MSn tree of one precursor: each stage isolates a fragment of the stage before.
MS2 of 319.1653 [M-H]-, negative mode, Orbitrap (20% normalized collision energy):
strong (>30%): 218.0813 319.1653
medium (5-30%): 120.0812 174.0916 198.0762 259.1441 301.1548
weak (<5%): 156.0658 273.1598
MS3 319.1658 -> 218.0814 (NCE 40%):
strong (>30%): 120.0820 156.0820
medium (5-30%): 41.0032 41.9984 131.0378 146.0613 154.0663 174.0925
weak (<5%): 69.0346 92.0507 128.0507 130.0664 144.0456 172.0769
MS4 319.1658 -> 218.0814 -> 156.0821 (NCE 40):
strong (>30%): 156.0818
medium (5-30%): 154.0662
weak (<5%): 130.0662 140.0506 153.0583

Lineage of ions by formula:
C17H23N2O4- -(C5H11NO)-> C12H12NO3- -(CH2O3)-> C11H10N-
formula: C17H24N2O4
smiles: CCc1ccccc1NC(=O)CC(NCC1CCCO1)C(=O)O
